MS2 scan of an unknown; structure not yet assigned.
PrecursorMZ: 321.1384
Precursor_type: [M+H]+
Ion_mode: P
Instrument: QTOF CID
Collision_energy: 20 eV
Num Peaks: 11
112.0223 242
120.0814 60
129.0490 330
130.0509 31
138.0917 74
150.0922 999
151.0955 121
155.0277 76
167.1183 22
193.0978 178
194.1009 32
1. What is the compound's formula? C15H20N4O2S
2. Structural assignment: COc1nc(C)cc(C)c1CNC(=O)NC(C)c1nccs1
3. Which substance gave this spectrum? 1-[(2-methoxy-4,6-dimethylpyridin-3-yl)methyl]-3-[1-(1,3-thiazol-2-yl)ethyl]urea
